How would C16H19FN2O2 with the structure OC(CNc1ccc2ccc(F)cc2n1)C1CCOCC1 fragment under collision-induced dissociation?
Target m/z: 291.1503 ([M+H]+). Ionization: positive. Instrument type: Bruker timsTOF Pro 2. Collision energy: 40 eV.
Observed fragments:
m/z,RA [%],ion
273.1399,16,C16H18FN2O+
255.1290,3,C16H16FN2+
245.1085,4,C14H14FN2O+
227.0987,14,C14H12FN2+
201.0829,17,C12H10FN2+
199.0677,2,C12H8FN2+
189.0819,5,C11H10FN2+
187.0674,3,C11H8FN2+
175.0673,100,C10H8FN2+
163.0674,37,C9H8FN2+
162.0603,7,C9H7FN2+
148.0545,3,C9H7FN+
146.0407,29,C9H5FN+
93.0702,2,C7H9+
91.0547,2,C7H7+
83.0491,15,C5H7O+
81.0701,5,C6H9+
77.0386,3,C6H5+
Ion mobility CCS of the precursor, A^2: 168.1
